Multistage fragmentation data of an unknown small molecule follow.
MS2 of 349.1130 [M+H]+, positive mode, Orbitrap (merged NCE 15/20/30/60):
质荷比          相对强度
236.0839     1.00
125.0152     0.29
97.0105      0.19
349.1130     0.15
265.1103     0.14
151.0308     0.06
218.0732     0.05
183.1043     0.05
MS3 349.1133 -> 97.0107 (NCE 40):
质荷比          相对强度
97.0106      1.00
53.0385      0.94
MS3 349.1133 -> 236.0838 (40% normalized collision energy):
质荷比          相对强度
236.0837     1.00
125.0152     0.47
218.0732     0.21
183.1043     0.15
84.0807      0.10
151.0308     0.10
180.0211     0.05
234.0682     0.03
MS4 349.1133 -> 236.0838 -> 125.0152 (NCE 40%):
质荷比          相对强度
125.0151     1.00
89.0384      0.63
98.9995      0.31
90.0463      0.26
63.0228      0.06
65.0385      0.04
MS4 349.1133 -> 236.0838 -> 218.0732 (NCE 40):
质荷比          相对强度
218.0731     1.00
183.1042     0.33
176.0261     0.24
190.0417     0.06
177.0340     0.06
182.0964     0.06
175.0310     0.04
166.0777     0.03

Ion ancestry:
C18H22ClN2OS+ -(C13H17ClN2O)-> C5H5S+
C18H22ClN2OS+ -(C5H7NS)-> C13H15ClNO+ -(C6H9NO)-> C7H6Cl+
C18H22ClN2OS+ -(C5H7NS)-> C13H15ClNO+ -(H2O)-> C13H13ClN+
Empirical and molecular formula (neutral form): C18H21ClN2OS. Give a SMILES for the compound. C1CCC(c2ccc(Cl)cc2)CN(C(=O)NCc2cccs2)C1.
